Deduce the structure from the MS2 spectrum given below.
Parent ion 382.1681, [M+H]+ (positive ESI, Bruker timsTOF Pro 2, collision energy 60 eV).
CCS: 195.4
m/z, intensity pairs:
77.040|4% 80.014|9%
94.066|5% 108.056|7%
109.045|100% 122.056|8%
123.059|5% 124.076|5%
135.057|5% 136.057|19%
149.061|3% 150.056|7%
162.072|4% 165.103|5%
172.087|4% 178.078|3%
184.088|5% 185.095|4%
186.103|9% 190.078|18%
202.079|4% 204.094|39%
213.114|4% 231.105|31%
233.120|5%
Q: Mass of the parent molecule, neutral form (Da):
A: 381.1601
Q: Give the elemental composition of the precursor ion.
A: C20H21FN5O2+
Q: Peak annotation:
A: 231.105 C12H12FN4+, 204.094 C11H11FN3+, 109.045 C7H6F+
Q: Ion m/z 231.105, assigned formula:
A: C12H12FN4+
Q: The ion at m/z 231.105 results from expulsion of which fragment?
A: C8H9NO2
Q: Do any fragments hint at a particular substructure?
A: 109.045 = fluorobenzyl
Q: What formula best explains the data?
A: C20H20FN5O2
Q: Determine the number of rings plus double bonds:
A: 13
Q: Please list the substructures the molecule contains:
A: amide, benzene ring, aryl fluoride
Q: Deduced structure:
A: O=C(c1onc2c1CCCC2)N1CCn2c(Cc3ccccc3F)nnc2C1
